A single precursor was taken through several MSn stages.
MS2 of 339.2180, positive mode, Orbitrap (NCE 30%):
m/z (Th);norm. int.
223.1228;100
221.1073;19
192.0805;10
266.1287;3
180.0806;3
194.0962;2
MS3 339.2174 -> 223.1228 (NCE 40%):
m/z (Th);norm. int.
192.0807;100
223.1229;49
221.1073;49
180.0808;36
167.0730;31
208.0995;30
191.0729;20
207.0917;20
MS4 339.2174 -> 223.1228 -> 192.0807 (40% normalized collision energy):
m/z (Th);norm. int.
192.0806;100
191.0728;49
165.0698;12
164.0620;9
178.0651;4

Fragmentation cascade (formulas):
C20H27N4O+ -(C5H12N2O)-> C15H15N2+ -(CH5N)-> C14H10N+
adduct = [M+H]+
formula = C20H26N4O
smiles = CCN(CC)C(=O)NC1C=C2c3cccc4[nH]cc(c34)CC2N(C)C1
name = Lisuride
